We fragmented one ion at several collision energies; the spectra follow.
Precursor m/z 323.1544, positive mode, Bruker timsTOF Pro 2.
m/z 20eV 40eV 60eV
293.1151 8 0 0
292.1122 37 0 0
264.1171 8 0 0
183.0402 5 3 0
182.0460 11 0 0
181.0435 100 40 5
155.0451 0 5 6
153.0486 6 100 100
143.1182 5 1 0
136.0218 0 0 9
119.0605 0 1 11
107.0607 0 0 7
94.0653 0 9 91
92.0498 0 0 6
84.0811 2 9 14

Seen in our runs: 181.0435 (C8H9N2OS+) tops the low-energy scan, 153.0486 (C7H9N2S+) tops the high-energy scan.
- Precursor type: [M+H]+
- What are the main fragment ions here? 292.1122 C14H18N3O2S+, 181.0435 C8H9N2OS+, 153.0486 C7H9N2S+, 119.0605 C7H7N2+, 94.0653 C6H8N+, 84.0811 C5H10N+
- what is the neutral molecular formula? C15H22N4O2S
- Give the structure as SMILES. CNC(=O)C1CCCCN1C(=O)CSc1nc(C)cc(C)n1
- Annotated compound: 1-{2-[(4,6-dimethylpyrimidin-2-yl)sulfanyl]acetyl}-N-methylpiperidine-2-carboxamide
